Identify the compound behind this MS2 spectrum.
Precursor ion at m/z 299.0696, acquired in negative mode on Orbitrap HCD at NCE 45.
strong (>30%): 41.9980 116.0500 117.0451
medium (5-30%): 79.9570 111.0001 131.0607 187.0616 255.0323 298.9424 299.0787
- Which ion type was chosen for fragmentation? [M-H]-
- Exercise: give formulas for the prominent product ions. 187.0616 C9H7N4O-, 131.0607 C8H7N2-, 117.0451 C7H5N2-, 116.0500 C8H6N-, 41.9980 CNO-
- Neutral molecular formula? C15H13ClN4O
- Groups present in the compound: amide; benzene ring; aryl chloride
- Propose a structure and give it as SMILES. Cn1nnc2cc(CNC(=O)c3cccc(Cl)c3)ccc21
- Compound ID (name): 3-CHLORO-N-[(1-METHYL-1H-1,2,3-BENZOTRIAZOL-5-YL)METHYL]BENZAMIDE
